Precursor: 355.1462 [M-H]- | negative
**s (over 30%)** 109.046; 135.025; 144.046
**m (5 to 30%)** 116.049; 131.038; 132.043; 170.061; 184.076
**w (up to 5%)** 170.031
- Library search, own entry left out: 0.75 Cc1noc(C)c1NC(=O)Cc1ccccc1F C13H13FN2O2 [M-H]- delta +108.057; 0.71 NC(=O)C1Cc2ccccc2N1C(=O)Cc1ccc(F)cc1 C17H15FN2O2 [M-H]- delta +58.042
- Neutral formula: C20H21FN2O3
- The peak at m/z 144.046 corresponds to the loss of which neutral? C11H14FNO2
- Annotated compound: 4-({4-[2-(2-fluorophenyl)acetyl]piperazin-1-yl}methyl)benzoic acid
- SMILES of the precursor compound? O=C(O)c1ccc(CN2CCN(C(=O)Cc3ccccc3F)CC2)cc1
- Instrument: Bruker timsTOF Pro 2
- Collision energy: 60 eV
- Collision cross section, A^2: 181.1
